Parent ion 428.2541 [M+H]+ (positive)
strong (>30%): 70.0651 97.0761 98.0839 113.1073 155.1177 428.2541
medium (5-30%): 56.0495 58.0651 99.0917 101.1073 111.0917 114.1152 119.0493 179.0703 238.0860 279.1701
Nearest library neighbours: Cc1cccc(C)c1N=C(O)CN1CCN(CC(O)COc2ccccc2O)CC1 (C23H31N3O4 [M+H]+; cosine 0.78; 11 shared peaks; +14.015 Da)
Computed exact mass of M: 427.2471
Which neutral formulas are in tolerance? C24H33N3O4 (-0.7 ppm), C21H34FN3O5 (-3.3 ppm), C20H40F2NO2PS (-4.0 ppm); 35 CHNOPSFCl formulas within 5 ppm
So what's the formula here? C24H33N3O4
Fragment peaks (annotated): 279.1701 C15H23N2O3+; 155.1177 C8H15N2O+; 113.1073 C6H13N2+; 111.0917 C6H11N2+; 101.1073 C5H13N2+; 98.0839 C5H10N2+; 97.0761 C5H9N2+; 70.0651 C4H8N+
Which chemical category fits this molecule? Phenol ethers / Anisoles
Functional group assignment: amide; alcohol; methoxy; tertiary amine; benzene ring; piperazine
Any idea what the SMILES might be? C(C(=O)Nc1c(C)cccc1C)N1CCN(CC(O)COc2ccccc2OC)CC1
Identity: ranolazine
Instrument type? Orbitrap ID-X
Collision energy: stepped or merged NCE 20/45/60
